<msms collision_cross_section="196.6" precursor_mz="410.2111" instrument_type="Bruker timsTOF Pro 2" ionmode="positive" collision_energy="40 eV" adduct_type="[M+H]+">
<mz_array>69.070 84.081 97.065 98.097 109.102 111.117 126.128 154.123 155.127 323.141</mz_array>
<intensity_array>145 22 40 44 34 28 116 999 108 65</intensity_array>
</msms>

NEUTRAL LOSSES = C4H9NO (morpholine) to 323.141
FORMULA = C20H31N3O4S
SMILES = CC1CCCC(C)N(C(=O)NCc2ccccc2S(=O)(=O)N2CCOCC2)C1
NAME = 2,6-dimethyl-N-{[2-(morpholine-4-sulfonyl)phenyl]methyl}azepane-1-carboxamide
